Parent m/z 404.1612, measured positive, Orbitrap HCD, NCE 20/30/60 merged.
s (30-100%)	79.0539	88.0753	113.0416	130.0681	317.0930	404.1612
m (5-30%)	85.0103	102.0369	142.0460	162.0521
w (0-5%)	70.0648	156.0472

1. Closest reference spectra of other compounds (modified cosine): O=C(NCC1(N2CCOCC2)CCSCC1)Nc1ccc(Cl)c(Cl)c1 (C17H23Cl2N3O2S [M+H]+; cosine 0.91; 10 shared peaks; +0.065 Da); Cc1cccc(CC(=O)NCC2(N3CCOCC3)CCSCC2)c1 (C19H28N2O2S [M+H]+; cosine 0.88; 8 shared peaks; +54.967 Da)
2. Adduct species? [M+H]+
3. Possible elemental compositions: C18H24F3N3O2S (-0.5 ppm), C17H27Cl2N5O2 (-0.6 ppm), C16H35ClNO2PS2 (+1.0 ppm), C14H27ClFN3O7 (+4.4 ppm); 61 CHNOPSFCl formulas within 5 ppm
4. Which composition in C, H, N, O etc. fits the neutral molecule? C18H24F3N3O2S
5. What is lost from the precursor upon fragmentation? C4H9NO (morpholine) to 317.0930
6. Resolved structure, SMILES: O=C(NCC1(N2CCOCC2)CCSCC1)Nc1ccccc1C(F)(F)F
